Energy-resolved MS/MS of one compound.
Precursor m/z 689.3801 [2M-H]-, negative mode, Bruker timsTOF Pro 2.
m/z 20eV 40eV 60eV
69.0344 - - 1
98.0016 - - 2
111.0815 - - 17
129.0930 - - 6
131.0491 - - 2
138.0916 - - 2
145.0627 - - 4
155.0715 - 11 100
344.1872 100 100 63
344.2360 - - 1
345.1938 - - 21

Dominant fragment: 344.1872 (C20H26NO4-) at low energy, 155.0715 (C8H11O3-) at high energy.
Fragments	344.1872 C20H26NO4-, 155.0715 C8H11O3-, 111.0815 C7H11O-
Formula	C20H27NO4
Smiles	CC(C)CC(CC(=O)O)C(=O)N1CCOC2(CCc3ccccc32)C1
